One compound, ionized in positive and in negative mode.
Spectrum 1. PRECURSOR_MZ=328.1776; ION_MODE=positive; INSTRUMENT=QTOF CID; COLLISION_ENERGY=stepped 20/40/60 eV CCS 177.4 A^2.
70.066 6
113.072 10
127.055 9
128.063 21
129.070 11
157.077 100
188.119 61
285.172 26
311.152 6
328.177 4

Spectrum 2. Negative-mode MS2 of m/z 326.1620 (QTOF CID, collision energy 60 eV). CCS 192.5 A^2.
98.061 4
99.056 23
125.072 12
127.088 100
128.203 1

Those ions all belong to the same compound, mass 327.1703 from 328.1776 as [M+H]+, 327.1693 from 326.1620 as [M-H]-.
Predicted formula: C17H21N5O2. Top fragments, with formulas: from the [M+H]+ precursor, 285.172 C16H21N4O+, 188.119 C11H14N3+, 157.077 C10H9N2+, 113.072 C5H9N2O+, 70.066 C4H8N+. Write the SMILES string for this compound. CN(Cc1cc(-c2ccccc2)[nH]n1)C(=O)C1CCCN1C(N)=O. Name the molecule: (2S)-N2-methyl-N2-[(5-phenyl-1H-pyrazol-3-yl)methyl]pyrrolidine-1,2-dicarboxamide.
